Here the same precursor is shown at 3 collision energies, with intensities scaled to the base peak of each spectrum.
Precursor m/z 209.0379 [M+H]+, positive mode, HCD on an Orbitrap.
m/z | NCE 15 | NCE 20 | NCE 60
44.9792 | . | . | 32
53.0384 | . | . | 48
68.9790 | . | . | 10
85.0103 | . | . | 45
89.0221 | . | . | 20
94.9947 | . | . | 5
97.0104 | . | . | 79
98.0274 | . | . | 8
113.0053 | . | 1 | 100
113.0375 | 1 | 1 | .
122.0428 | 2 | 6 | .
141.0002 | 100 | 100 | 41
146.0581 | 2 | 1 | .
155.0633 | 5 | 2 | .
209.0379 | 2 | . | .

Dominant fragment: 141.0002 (C6H5O2S+) at low energy, 113.0053 (C5H5OS+) at high energy.
1. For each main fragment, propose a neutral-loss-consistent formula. 141.0002 C6H5O2S+, 113.0053 C5H5OS+, 97.0104 C5H5S+, 85.0103 C4H5S+
2. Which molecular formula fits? C9H8N2O2S
3. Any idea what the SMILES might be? n1(Cc2ccc(C(=O)O)s2)cccn1
